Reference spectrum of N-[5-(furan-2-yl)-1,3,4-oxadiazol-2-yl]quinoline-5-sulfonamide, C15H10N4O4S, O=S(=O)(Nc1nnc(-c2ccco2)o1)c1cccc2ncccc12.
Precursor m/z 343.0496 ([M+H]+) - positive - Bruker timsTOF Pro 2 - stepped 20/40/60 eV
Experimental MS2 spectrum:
[109.040 (9)(C5H5N2O+) 117.058 (2) 129.058 (53)(C9H7N+) 145.052 (3) 235.018 (100) 343.050 (45)(C15H11N4O4S+)]
CCS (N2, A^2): 180.2
